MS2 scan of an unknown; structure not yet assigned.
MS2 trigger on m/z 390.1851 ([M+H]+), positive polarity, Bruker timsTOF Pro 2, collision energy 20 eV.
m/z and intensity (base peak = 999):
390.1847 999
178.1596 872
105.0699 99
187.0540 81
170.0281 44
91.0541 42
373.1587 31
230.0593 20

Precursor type [M+H]+; M(neutral) = 390.1851 - 1.0073 = 389.1778 Da.
Formula: C20H27N3O3S, +1.3 ppm, RDBE 9 (one of 89 candidates at 10 ppm).
Product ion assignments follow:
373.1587 C20H25N2O3S+, loss of ammonia (H3N)
178.1596 C12H20N+, loss of C8H8N2O3S
170.0281 C7H8NO2S+, loss of C13H20N2O
105.0699 C8H9+, loss of C12H19N3O3S
91.0541 C7H7+, loss of C13H21N3O3S; benzyl/tropylium
Note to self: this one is CC(C)C(CNC(=O)NCc1cccc(S(N)(=O)=O)c1)Cc1ccccc1, C20H27N3O3S.
